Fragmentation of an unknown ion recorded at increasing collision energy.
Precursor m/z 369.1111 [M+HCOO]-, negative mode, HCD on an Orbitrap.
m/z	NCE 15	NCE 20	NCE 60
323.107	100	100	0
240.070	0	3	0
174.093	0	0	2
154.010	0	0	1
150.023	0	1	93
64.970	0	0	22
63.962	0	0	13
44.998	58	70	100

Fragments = 323.107 C15H19N2O4S-; 150.023 C4H8NO3S-; 64.970 HO2S-; 63.962 O2S-
Formula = C15H20N2O4S
Smiles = O=S(=O)(c1ccc(C)c(C(=O)NC2CC2)c1)N1CCOCC1
